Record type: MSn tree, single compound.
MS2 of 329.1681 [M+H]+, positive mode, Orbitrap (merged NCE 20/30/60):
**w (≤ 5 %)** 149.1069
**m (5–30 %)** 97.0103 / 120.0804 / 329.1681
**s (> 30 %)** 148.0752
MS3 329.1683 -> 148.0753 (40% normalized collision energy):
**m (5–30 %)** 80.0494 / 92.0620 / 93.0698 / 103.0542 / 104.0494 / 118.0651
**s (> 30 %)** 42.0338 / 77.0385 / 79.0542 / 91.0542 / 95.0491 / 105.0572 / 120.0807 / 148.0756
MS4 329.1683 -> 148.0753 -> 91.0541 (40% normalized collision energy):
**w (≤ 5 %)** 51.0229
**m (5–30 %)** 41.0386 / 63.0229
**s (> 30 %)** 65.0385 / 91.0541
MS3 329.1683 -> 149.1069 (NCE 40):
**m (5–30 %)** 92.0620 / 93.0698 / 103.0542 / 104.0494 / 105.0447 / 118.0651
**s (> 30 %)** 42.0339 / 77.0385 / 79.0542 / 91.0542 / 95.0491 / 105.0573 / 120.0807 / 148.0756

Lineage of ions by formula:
C19H25N2OS+ -(C10H15NS)-> C9H10NO+ -(C2H3NO)-> C7H7+
C19H25N2OS+ -(C10H12OS)-> C9H13N2+
Provide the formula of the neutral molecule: C19H24N2OS. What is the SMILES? c1cc(C(=O)NCC2(c3cccs3)CCCC2)ccc1N(C)C.
